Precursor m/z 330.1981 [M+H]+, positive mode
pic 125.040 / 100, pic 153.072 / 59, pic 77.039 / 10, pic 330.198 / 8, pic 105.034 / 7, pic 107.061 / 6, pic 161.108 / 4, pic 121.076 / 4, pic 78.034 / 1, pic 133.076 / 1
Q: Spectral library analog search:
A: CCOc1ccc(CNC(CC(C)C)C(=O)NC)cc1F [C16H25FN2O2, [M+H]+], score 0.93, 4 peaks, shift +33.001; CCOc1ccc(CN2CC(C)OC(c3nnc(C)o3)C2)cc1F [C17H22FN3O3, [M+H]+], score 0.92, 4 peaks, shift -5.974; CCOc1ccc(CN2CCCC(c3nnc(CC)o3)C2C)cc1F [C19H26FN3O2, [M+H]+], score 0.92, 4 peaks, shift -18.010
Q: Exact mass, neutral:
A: 329.1903
Q: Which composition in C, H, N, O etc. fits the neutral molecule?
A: C19H24FN3O
Q: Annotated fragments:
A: 153.072 C9H10FO+; 125.040 C7H6FO+; 107.061 C6H7N2+; 105.034 C7H5O+; 77.039 C6H5+
Q: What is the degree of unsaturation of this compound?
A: 9
Q: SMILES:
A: CCOc1ccc(CNC2CCN(c3ccccn3)CC2)cc1F
Q: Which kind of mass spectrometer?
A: Bruker timsTOF Pro 2
Q: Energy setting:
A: stepped 20/40/60 eV
Q: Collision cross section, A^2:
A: 178.8
